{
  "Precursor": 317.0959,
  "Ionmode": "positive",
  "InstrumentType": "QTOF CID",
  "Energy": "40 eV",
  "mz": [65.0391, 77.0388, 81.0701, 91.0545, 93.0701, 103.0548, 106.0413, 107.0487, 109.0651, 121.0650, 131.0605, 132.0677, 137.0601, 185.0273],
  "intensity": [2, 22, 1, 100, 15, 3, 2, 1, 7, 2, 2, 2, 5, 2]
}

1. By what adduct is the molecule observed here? [M+H]+
2. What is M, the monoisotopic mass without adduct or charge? 316.0882
3. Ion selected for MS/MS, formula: C16H17N2O3S+
4. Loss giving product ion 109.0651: C9H8N2O2S
5. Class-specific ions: 77.0388 = phenyl
6. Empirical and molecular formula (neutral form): C16H16N2O3S
7. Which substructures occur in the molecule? methoxy; benzene ring; imidazole
8. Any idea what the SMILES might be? COc1ccc(C)cc1S(=O)(=O)n1c(C)nc2ccccc21
